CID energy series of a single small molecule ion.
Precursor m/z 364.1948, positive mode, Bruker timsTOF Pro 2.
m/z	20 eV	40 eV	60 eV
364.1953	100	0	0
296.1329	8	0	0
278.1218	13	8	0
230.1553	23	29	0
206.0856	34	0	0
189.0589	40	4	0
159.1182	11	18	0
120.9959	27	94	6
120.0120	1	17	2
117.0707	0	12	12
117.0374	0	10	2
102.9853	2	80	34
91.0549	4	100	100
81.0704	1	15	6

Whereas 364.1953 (C20H30NO3S+) is the most intense fragment under gentle conditions, 91.0549 (C7H7+) prevails under harsh ones.
{"adduct": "[M+H]+", "formula": "C20H29NO3S", "smiles": "c1(C2CCC(NC(=O)CCS(=O)(=O)C3CCCC3)CC2)ccccc1"}
